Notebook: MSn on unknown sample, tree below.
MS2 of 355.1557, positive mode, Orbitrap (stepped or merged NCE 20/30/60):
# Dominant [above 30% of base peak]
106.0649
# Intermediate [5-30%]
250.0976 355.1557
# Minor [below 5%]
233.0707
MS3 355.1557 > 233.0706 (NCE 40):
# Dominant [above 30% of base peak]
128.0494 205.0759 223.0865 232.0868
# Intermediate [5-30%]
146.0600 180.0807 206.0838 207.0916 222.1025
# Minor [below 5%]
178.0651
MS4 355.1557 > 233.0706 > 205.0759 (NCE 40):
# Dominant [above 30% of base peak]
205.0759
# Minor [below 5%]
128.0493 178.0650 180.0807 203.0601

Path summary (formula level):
C22H19N4O+ -(C7H10N2)-> C15H9N2O+ -(CO)-> C14H9N2+
ADDUCT: [M+H]+
FORMULA: C22H18N4O
SMILES: O=C(NCCc1ccncc1)c1cc(-c2ccccn2)nc2ccccc12
